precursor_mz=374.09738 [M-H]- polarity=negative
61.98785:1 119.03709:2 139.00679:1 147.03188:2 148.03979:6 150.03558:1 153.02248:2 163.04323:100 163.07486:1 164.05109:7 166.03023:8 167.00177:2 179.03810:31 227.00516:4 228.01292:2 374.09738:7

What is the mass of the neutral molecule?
375.1053
Q: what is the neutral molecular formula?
C18H18FN3O3S
SMILES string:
O=C1CCc2cc(S(=O)(=O)N3CCCC3c3cccnc3)c(F)cc2N1
Which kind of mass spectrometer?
Orbitrap ID-X
Which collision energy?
NCE 45%
